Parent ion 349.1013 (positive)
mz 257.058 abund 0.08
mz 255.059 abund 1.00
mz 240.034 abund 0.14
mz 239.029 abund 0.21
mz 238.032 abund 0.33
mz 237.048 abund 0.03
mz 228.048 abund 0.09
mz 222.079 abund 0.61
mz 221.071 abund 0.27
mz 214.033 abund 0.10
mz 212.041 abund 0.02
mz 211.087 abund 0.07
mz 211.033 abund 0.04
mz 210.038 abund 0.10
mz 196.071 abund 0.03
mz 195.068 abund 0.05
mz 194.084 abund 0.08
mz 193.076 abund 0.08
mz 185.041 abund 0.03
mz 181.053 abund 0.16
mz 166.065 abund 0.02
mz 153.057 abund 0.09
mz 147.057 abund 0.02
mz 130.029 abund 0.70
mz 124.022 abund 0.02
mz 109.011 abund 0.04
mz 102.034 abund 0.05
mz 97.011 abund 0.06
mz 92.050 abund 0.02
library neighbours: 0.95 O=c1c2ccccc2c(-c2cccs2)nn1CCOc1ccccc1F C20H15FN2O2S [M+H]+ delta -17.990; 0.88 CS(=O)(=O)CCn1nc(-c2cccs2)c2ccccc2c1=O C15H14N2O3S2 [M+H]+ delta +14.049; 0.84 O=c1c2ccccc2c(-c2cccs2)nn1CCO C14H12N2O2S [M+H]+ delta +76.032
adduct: [M+H]+
formula: C20H16N2O2S
smiles: O=c1c2ccccc2c(-c2cccs2)nn1CCOc1ccccc1
instrument: Bruker timsTOF Pro 2
collision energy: 40 eV
ccs: 183.1
